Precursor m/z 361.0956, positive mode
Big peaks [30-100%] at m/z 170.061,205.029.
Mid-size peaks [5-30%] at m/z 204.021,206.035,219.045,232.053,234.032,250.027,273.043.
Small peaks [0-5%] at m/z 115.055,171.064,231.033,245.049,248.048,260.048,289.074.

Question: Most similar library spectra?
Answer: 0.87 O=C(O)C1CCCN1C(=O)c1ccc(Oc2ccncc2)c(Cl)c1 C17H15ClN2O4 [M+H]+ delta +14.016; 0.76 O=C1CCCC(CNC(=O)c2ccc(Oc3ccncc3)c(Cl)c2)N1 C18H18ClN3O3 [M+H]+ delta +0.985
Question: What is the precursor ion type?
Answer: [M+H]+
Question: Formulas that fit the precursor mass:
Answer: C18H17ClN2O4 (+1.8 ppm), C16H22ClO5P (-2.8 ppm), C12H9F5N8 (+3.6 ppm); 122 CHNOPSFCl formulas within 10 ppm
Question: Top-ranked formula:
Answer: C18H17ClN2O4
Question: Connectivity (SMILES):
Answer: CC(C(=O)O)N(C(=O)c1ccc(Oc2ccncc2)c(Cl)c1)C1CC1
Question: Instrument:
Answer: Bruker timsTOF Pro 2
Question: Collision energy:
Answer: 60 eV
Question: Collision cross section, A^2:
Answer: 188.8
